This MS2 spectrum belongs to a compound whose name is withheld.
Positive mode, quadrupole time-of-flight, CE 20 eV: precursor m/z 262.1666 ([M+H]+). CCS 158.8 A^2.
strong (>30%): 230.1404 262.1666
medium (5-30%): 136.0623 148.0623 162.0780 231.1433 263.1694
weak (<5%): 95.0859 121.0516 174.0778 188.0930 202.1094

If [M+H]+ is correct, the neutral compound is 262.1666 - 1.0073 = 261.1593 Da.
With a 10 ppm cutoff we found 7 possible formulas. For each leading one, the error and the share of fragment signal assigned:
C13H19N5O +1.4 ppm, 88%
C11H24N3O2P -4.9 ppm, 88%
C12H24ClN3O -5.6 ppm, 88%
Rather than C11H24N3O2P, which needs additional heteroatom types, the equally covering C13H19N5O is selected (+1.4 ppm, RDBE 7).
Product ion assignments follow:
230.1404 C12H16N5+, loss of methanol (CH4O)
162.0780 C7H8N5+, loss of C6H12O
148.0623 C6H6N5+, loss of C7H14O
136.0623 C5H6N5+, loss of C8H14O
95.0859 C7H11+, loss of C6H9N5O
Possible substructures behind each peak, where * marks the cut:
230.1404 *CC1CCCN(c2nccn3cnnc23)CC1
136.0623 *N(*)c1nccn2cnnc12
Note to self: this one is COCC1CCCN(c2nccn3cnnc23)CC1, C13H19N5O.
A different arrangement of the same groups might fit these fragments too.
